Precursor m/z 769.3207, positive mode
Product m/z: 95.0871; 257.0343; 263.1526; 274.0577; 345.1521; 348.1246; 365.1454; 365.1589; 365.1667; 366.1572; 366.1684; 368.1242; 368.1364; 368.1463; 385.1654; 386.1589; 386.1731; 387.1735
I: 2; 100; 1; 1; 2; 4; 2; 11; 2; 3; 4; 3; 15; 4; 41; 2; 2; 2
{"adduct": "[2M+H]+", "formula": "C18H20F4N4O", "fragments": "365.1589 C18H20F3N4O+", "groups": "amide, primary amine, benzene ring, piperidine, pyrazole, trifluoromethyl, aryl fluoride", "smiles": "CC1(CN)CCN(C(=O)c2cnn(-c3ccccc3F)c2C(F)(F)F)CC1", "name": "1-{1-[1-(2-fluorophenyl)-5-(trifluoromethyl)-1H-pyrazole-4-carbonyl]-4-methylpiperidin-4-yl}methanamine", "instrument": "Bruker timsTOF Pro 2", "collision_energy": "60 eV", "ccs": "269.4"}
